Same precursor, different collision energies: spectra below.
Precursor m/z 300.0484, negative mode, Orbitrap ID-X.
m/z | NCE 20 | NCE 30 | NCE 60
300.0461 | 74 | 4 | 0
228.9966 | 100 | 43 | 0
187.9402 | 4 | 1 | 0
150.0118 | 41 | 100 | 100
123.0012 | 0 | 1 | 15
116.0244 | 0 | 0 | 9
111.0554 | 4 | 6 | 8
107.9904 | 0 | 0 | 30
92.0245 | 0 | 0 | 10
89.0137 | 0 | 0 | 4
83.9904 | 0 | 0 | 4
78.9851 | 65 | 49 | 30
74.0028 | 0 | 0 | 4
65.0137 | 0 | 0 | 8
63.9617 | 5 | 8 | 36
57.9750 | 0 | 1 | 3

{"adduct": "[M-H]-", "formula": "C11H15N3O3S2", "smiles": "Cc1sc(-c2nnc(C(C)C)o2)cc1NS(C)(=O)=O", "name": "N-{2-METHYL-5-[5-(PROPAN-2-YL)-1,3,4-OXADIAZOL-2-YL]THIOPHEN-3-YL}METHANESULFONAMIDE"}
